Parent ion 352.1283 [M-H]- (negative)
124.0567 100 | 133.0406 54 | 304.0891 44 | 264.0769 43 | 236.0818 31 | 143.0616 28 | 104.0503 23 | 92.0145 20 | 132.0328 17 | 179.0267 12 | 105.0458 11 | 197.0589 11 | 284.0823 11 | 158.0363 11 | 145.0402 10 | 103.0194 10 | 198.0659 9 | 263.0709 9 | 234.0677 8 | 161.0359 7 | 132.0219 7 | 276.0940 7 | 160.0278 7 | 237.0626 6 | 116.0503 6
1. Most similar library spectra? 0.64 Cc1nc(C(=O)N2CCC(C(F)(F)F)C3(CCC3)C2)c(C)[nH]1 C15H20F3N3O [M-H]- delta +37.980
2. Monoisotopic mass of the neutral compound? 353.1351
3. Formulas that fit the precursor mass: C17H18F3N3O2 (+1.3 ppm), C9H22F3N5O4S (+3.2 ppm), C12H25ClN5O3P (-7.9 ppm); 68 CHNOPSFCl formulas within 10 ppm
4. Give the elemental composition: C17H18F3N3O2
5. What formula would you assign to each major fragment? 304.0891 C15H12F2N3O2-; 236.0818 C14H10N3O-; 133.0406 C7H5N2O-
6. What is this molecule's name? 6-[5-(furan-2-yl)-1H-pyrazole-3-carbonyl]-9-(trifluoromethyl)-6-azaspiro[3.5]nonane
7. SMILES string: O=C(c1cc(-c2ccco2)[nH]n1)N1CCC(C(F)(F)F)C2(CCC2)C1
8. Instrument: Bruker timsTOF Pro 2
9. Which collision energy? 60 eV
10. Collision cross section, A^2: 180.5
